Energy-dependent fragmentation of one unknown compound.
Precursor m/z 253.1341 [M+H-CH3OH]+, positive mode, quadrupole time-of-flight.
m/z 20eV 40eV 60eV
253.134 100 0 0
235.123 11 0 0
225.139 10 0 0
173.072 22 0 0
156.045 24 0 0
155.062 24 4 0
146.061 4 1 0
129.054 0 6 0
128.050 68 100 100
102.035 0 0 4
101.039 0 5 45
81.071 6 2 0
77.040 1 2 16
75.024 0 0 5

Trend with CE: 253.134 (C16H17N2O+) dominant early, 128.050 (C9H6N+) dominant late.
So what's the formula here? C17H20N2O2. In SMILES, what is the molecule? COC1(C(C)NC(=O)c2nccc3ccccc23)CCC1.
